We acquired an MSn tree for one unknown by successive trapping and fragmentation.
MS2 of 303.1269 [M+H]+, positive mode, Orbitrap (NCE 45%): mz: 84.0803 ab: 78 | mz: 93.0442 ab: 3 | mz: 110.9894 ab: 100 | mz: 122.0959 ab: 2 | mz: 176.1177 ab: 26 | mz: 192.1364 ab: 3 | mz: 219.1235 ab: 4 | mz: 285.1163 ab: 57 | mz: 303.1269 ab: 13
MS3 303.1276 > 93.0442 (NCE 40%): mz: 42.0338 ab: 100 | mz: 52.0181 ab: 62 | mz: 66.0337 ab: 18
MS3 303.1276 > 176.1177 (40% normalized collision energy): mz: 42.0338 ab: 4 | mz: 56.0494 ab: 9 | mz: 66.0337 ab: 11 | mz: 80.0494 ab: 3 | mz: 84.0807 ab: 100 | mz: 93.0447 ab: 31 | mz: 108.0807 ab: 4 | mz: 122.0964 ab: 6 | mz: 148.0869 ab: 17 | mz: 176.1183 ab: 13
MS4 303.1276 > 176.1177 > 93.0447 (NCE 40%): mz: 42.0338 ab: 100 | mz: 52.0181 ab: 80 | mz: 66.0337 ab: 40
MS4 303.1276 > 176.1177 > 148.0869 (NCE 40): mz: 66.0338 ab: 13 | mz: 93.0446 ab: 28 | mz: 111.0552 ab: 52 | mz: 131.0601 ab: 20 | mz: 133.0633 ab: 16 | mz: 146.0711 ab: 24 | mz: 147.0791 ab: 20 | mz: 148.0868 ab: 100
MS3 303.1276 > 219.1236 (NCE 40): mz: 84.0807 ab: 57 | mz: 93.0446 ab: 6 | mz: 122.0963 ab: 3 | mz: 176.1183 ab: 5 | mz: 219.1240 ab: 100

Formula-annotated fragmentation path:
C15H19N4OS+ -(C10H14N2OS)-> C5H5N2+
C15H19N4OS+ -(C5H5NOS)-> C10H14N3+ -(C5H9N)-> C5H5N2+
C15H19N4OS+ -(C5H5NOS)-> C10H14N3+ -(C2H4)-> C8H10N3+
C15H19N4OS+ -(C4H4S)-> C11H15N4O+
Write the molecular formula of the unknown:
C15H18N4OS
Report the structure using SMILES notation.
O=C(NCc1nccc(N2CCCCC2)n1)c1cccs1
